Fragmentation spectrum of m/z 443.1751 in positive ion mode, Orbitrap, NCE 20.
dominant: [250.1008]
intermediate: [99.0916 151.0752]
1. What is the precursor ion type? [M+H]+
2. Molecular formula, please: C22H26N4O4S
3. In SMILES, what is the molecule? COc1ccc(CNC(=O)N2CCN(Cc3nc(-c4ccco4)cs3)CC2)cc1OC
